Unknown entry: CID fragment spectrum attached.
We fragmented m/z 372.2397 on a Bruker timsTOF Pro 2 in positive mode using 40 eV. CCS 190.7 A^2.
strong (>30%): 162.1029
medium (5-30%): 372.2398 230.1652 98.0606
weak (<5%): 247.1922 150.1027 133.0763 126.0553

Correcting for [M+H]+, the parent compound comes out at 372.2397 - 1.0073 = 371.2324 Da.
formula_candidates=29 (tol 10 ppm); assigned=C20H29N5O2; error=+0.8 ppm; rdbe=9
Formulas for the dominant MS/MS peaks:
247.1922 C14H23N4+, loss of C6H7NO2
230.1652 C14H20N3+, loss of C6H10N2O2
162.1029 C9H12N3+, loss of C11H18N2O2
98.0606 C5H8NO+, loss of C15H22N4O
Everything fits Cc1cc(N2CCC(C)(NC(=O)CN3CCCC3=O)CC2)nc(C2CC2)n1, a C20H29N5O2 molecule.
